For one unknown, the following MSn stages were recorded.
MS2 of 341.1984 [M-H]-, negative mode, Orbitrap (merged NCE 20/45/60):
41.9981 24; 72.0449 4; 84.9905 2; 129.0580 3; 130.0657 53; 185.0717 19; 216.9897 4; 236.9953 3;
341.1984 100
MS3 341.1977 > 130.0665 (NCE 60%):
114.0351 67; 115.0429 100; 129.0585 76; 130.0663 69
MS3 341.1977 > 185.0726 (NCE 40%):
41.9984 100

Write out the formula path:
C19H25N4O2- -(C10H17N3O2)-> C9H8N-
C19H25N4O2- -(C8H16N2O)-> C11H9N2O-
1. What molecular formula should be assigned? C19H26N4O2
2. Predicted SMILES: CC(=O)N(C)C1CCN(C(=O)NCCc2cccc3[nH]ccc23)CC1
